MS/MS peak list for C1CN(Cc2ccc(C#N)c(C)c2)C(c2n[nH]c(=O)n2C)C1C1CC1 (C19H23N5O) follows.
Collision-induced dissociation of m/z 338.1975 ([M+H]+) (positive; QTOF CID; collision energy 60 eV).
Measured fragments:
[77.040 8](C6H5+) [103.055 28](C8H7+) [104.050 5](C7H6N+) [128.050 2](C9H6N+) [130.066 100](C9H8N+)
CCS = 183.9
